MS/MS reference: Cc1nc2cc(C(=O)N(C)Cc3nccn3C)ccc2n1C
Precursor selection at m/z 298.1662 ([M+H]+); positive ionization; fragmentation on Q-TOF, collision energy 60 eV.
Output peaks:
over 30%: 145.077	130.053	104.050 | 5 to 30%: 95.061	77.039 | up to 5%: 118.065	78.035	103.042
